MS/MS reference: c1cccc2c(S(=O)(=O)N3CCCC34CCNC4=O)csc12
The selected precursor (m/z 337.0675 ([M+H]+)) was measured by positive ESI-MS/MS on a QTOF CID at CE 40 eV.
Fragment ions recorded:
MODERATE [5–30 %]: 89.0398; 96.0822; 123.0931; 124.0768; 216.0856. MAJOR [> 30 %]: 133.0115; 149.0065; 175.0546; 196.9733; 280.0469.
